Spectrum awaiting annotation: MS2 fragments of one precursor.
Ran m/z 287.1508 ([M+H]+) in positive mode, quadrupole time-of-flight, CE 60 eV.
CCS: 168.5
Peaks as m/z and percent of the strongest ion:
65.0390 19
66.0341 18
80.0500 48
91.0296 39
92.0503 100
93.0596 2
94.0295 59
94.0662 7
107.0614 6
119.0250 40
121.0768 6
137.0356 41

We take [M+H]+, so the intact neutral weighs 287.1508 - 1.0073 = 286.1435 Da.
Of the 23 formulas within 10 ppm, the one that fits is C15H18N4O2 (+1.9 ppm, RDBE 9).
Given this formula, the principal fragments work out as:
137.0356 C6H5N2O2+, loss of C9H14N2
119.0250 C6H3N2O+, loss of C9H16N2O
107.0614 C6H7N2+, loss of C9H12N2O2
94.0662 C6H8N+, loss of C9H11N3O2
94.0295 C5H4NO+, loss of C10H15N3O
92.0503 C6H6N+, loss of C9H13N3O2
91.0296 C5H3N2+, loss of C10H16N2O2
80.0500 C5H6N+, loss of C10H13N3O2
66.0341 C4H4N+, loss of C11H15N3O2
Which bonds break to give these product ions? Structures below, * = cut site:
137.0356 *Oc1cccc(NC(*)=O)n1
119.0250 *C(=O)Nc1cccc(*)n1
107.0614 *N(*)Cc1ccncc1
94.0662 *Cc1ccncc1
The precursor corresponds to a C15H18N4O2 species with structure CCOc1cccc(NC(=O)N(C)Cc2ccncc2)n1.
